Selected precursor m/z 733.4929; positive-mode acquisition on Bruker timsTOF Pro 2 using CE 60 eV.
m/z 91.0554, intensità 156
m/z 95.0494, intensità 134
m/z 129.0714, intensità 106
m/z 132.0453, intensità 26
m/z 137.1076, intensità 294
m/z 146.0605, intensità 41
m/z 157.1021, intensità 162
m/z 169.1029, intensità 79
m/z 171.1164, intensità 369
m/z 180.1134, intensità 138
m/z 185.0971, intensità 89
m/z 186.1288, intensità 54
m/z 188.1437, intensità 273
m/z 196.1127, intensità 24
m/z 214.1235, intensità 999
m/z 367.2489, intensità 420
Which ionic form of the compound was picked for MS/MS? [2M+H]+
Which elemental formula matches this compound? C22H30N4O
Can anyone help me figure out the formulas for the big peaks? 367.2489 C22H31N4O+, 214.1235 C14H16NO+, 171.1164 C13H15+
Structural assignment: Cc1nn(C)c(C)c1CCNC(=O)N1CC(c2ccccc2)C2CCCC21
Name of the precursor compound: 3-phenyl-N-[2-(1,3,5-trimethyl-1H-pyrazol-4-yl)ethyl]-octahydrocyclopenta[b]pyrrole-1-carboxamide
